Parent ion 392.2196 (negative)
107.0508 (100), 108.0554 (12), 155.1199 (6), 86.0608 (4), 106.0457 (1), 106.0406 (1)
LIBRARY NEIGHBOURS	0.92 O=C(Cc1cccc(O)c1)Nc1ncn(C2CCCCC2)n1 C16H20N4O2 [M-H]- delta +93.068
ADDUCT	[M+HCOO]-
FORMULA	C19H29N3O3
PRECURSOR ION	C20H30N3O5-
FRAGMENTS	155.1199 C8H15N2O-; 107.0508 C7H7O-; 86.0608 C4H8NO-
SMILES	N(C(=O)N1CCCC(C(=O)NCC)C1)C(C)COc1cccc(C)c1
INSTRUMENT	Bruker timsTOF Pro 2
COLLISION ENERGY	60 eV
CCS	199.2
